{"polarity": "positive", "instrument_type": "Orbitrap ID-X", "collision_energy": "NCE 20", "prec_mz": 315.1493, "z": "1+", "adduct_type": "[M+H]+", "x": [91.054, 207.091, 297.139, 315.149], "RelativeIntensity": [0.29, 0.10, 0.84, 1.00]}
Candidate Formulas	C21H18N2O (+0.4 ppm), C11H16F2N8O (+1.6 ppm), C19H23O2P (-4.9 ppm); 20 CHNOPSFCl formulas within 5 ppm
Formula	C21H18N2O
Fragments	297.139 C21H17N2+; 207.091 C14H11N2+; 91.054 C7H7+
Rdbe	14
Smiles	OC(c1ccccc1)c1nc2ccccc2n1Cc1ccccc1
